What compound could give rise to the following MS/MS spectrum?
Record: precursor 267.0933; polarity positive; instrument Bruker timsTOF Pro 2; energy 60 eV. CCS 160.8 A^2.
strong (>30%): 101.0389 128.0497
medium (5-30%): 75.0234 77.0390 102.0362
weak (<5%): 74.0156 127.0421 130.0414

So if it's [M+H]+, the molecule itself is 267.0933 - 1.0073 = 266.0860 Da.
Accurate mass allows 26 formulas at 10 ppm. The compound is C16H11FN2O (+1.8 ppm, 12 rings plus double bonds).
The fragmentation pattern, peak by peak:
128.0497 C9H6N+, loss of C7H6FNO
77.0390 C6H5+, loss of C10H7FN2O; phenyl
75.0234 C6H3+, loss of C10H9FN2O
Portions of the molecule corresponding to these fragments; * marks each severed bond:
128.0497 *c1nccc2ccccc12
77.0390 *c1ccc(*)cc1
75.0234 *c1ccc(*)cc1
Solution: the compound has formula C16H11FN2O and SMILES O=C(Nc1ccc(F)cc1)c1nccc2ccccc12.
